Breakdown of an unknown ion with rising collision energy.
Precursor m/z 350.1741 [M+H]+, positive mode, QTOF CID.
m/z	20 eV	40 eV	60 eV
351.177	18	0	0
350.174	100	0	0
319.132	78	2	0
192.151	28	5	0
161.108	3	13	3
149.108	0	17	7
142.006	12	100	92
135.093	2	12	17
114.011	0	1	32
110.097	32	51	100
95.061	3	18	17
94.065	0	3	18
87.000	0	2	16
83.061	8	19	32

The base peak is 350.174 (C17H25ClN5O+) when the collision energy is low and 110.097 (C7H12N+) when it is high.
- Molecular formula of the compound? C17H24ClN5O
- Structure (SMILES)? CN1CCCC(CNC(=O)c2cc(Cl)cn2C)C1c1cncn1C
